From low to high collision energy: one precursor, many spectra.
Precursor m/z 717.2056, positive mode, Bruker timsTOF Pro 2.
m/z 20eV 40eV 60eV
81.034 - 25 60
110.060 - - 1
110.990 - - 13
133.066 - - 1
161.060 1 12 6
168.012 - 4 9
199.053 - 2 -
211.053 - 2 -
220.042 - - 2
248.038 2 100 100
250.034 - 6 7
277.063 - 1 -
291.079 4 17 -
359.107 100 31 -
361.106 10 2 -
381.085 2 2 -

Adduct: [2M+H]+. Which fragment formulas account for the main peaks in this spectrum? 248.038 C12H10NO3S+; 110.990 C5H3OS+; 81.034 C5H5O+. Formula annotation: C18H18N2O4S. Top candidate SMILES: CN(Cc1ccco1)C(=O)c1ccc(C(=O)N(C)Cc2ccco2)s1.
